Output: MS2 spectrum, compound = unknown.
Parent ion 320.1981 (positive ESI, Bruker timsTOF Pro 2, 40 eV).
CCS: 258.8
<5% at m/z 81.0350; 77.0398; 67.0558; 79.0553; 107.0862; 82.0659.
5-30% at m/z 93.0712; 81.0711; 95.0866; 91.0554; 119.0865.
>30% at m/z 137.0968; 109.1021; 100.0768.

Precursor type [M+H]+; M(neutral) = 320.1981 - 1.0073 = 319.1908 Da.
Taking C17H25N3O3 from the 18 candidates at 10 ppm (+3.9 ppm error, RDBE 7).
How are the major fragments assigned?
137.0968 C9H13O+, loss of C8H13N3O2
119.0865 C9H11+, loss of C8H15N3O3
109.1021 C8H13+, loss of C9H13N3O3
100.0768 C5H10NO+, loss of C12H16N2O2; methylene-morpholinium
95.0866 C7H11+, loss of C10H15N3O3
93.0712 C7H9+, loss of C10H17N3O3
91.0554 C7H7+, loss of C10H19N3O3
81.0711 C6H9+, loss of C11H17N3O3
81.0350 C5H5O+, loss of C12H21N3O2
Structural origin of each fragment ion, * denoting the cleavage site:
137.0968 *C(=O)C=C1CCC(C)CC1
109.1021 *C=C1CCC(C)CC1
100.0768 *C1C(C)OCCN1*
95.0866 *C=C1CCC(*)CC1
What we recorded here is 1-[(2R,3S)-2-methyl-3-(3-methyl-1,2,4-oxadiazol-5-yl)morpholin-4-yl]-2-(4-methylcyclohexylidene)ethan-1-one, with formula C17H25N3O3 and SMILES Cc1noc(C2C(C)OCCN2C(=O)C=C2CCC(C)CC2)n1.
